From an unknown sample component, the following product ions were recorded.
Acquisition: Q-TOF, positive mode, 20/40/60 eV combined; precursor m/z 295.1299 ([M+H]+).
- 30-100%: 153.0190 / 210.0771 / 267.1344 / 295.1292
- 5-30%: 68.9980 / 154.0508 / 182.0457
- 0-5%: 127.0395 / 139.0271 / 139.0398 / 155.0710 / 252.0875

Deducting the [M+H]+ adduct from the precursor gives 295.1299 - 1.0073 = 294.1226 Da.
32 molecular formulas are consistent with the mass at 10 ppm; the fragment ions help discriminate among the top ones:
C7H15F5N6O -0.4 ppm, 88%
C15H14N6O -1.0 ppm, 88%
C12H23FN2OS2 -3.3 ppm, 88%
C14H18N2O5 +3.6 ppm, 100%
C12H20F2N2O2S +4.3 ppm, 100%
Equal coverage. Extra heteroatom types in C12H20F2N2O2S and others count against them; C14H18N2O5 stands (+3.6 ppm, RDBE 7).
Reading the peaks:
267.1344 C13H19N2O4+, loss of carbon monoxide (CO)
252.0875 C12H14NO5+, loss of C2H5N
210.0771 C10H12NO4+, loss of C4H7NO
182.0457 C8H8NO4+, loss of C6H11NO
154.0508 C7H8NO3+, loss of C7H11NO2
153.0190 C7H5O4+, loss of C7H14N2O
Fragments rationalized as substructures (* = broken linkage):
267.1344 *NCCCN(C(=O)c1cc(=O)c(OC)co1)C(*)CC
252.0875 *CN(C(=O)c1cc(=O)c(OC)co1)C(CC)C(*)=O
182.0457 *CN(*)C(=O)c1cc(=O)c(OC)co1
153.0190 *C(=O)c1cc(=O)c(OC)co1
Pretty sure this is O=C1NCCCN(C(=O)c2cc(=O)c(OC)co2)C1CC - formula checks out as C14H18N2O5.
